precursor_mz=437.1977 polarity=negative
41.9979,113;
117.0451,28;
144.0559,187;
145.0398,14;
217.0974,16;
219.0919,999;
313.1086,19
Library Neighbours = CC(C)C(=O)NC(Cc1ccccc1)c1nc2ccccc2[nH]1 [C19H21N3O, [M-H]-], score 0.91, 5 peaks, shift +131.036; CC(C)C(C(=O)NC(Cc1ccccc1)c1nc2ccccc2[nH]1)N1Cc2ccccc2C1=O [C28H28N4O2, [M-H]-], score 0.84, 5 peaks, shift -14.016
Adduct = [M-H]-
Formula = C27H26N4O2
Smiles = C(c1ccccc1)C(NC(=O)c1cn(CCOC)c2ccccc12)c1nc2ccccc2[nH]1
Instrument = Orbitrap ID-X
Collision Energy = NCE 45
